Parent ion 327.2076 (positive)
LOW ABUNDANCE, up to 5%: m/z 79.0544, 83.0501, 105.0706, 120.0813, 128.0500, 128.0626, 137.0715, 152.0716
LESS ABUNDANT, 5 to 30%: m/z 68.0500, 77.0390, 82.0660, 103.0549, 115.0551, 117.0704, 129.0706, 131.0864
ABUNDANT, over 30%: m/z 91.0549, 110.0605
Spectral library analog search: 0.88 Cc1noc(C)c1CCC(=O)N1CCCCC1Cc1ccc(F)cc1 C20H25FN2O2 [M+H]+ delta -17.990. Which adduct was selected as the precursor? [M+H]+. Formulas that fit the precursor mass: C12H28ClFN6O (+1.9 ppm), C20H26N2O2 (+2.7 ppm), C16H32ClFO3 (-6.4 ppm); 27 CHNOPSFCl formulas within 10 ppm. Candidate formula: C20H26N2O2. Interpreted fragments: 131.0864 C10H11+, 129.0706 C10H9+, 117.0704 C9H9+, 115.0551 C9H7+, 110.0605 C6H8NO+, 103.0549 C8H7+, 91.0549 C7H7+, 82.0660 C5H8N+. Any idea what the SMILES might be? Cc1noc(C)c1CCC(=O)N1CC(c2ccccc2)(C(C)C)C1. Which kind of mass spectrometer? Bruker timsTOF Pro 2. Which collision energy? 60 eV. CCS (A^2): 182.7.
